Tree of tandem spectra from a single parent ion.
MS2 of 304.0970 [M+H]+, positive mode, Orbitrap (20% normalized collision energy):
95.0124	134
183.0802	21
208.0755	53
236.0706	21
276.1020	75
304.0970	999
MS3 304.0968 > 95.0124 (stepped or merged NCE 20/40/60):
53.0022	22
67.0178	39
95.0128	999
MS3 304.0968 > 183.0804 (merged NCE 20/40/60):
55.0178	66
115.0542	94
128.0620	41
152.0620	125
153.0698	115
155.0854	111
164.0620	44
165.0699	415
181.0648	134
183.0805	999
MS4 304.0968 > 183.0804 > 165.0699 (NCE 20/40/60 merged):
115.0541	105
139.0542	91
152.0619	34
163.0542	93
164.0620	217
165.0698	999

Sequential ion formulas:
C19H14NO3+ -(C14H11NO)-> C5H3O2+
1. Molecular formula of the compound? C19H13NO3
2. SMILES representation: O=C(Nc1ccc(-c2cc3ccccc3o2)cc1)c1ccco1
